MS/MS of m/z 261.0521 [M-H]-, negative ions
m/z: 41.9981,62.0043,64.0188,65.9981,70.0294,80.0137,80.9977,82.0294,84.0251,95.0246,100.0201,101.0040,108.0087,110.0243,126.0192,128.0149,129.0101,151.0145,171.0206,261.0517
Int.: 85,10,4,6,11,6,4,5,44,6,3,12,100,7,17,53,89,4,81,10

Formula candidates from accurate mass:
C13H14N2S2 (-1.8 ppm), C9H11FN2O6 (-2.8 ppm), C15H15ClS (+4.1 ppm), C15H9F3O (-4.5 ppm), C8H14F3O4P (+4.6 ppm); 19 CHNOPSFCl formulas within 5 ppm
Which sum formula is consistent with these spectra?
C9H11FN2O6
Identity:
5-Fluorouridine
What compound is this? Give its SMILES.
O=c1[nH]c(=O)n(C2OC(CO)C(O)C2O)cc1F
Instrument:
Orbitrap ID-X
Which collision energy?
NCE 30%
